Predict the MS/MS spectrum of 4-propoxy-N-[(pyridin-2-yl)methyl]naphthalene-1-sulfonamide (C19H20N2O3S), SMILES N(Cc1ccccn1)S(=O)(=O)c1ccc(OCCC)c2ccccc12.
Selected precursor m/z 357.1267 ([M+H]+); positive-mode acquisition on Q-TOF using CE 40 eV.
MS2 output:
Dominant [over 30%]	143.050 [C10H7O+]; 159.045; 171.023
Intermediate [5 to 30%]	92.050 [C6H6N+]; 115.055 [C9H7+]; 131.050; 185.097 [C13H13O+]
Minor [up to 5%]	107.061 [C6H7N2+]
CCS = 187.5
